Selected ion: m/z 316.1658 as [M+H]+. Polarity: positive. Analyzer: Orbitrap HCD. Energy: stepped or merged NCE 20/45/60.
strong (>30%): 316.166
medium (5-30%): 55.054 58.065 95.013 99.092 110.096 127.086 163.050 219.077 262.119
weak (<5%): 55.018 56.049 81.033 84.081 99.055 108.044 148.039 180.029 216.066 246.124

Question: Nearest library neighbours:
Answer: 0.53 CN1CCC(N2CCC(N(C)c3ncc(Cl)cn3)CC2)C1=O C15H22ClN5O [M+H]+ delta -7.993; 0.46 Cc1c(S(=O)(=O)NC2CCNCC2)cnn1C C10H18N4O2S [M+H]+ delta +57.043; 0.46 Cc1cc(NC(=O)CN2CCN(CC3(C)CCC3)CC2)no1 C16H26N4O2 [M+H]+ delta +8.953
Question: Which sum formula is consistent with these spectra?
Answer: C17H21N3O3
Question: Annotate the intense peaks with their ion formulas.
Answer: 262.119 C13H16N3O3+, 219.077 C11H11N2O3+, 127.086 C6H11N2O+, 110.096 C7H12N+, 55.054 C4H7+
Question: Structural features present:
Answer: amide, tertiary amine, furan
Question: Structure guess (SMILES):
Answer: O=C(c1cc(-c2ccco2)on1)N1CCCN(C2CCC2)CC1
